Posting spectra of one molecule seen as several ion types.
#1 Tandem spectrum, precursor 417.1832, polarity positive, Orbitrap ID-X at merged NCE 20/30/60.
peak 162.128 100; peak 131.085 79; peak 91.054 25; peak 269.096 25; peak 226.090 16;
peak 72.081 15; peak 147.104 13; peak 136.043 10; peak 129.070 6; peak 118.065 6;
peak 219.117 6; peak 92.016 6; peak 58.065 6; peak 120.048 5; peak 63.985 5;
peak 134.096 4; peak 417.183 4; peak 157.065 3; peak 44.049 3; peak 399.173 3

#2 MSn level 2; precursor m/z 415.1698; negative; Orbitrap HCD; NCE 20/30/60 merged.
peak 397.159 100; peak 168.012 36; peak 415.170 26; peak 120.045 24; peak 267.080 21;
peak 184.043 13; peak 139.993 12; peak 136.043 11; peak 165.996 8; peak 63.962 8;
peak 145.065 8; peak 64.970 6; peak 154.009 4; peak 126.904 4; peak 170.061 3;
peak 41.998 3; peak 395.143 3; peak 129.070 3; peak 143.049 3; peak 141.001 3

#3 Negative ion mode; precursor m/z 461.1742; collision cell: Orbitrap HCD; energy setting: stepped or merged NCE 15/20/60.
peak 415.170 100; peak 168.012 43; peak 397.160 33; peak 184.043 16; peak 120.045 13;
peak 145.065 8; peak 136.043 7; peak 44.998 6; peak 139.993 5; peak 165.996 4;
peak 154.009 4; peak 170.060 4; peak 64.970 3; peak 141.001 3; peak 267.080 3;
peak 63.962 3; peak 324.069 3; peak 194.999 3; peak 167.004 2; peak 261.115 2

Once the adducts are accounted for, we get 416.1759 from 417.1832 as [M+H]+; 416.1771 from 415.1698 as [M-H]-; 416.1760 from 461.1742 as [M+HCOO]-.
FORMULA: C22H28N2O4S
FRAGMENTS: from the [M+HCOO]- precursor, 415.170 C22H27N2O4S-; 184.043 C8H10NO2S-; 168.012 C7H6NO2S-; 145.065 C10H9O-; 136.043 C4H10NO2S-
SMILES: CCN(CC)S(=O)(=O)c1ccc(CNC(=O)C2(O)CCc3ccccc3C2)cc1
NAME: N-{[4-(diethylsulfamoyl)phenyl]methyl}-2-hydroxy-1,2,3,4-tetrahydronaphthalene-2-carboxamide
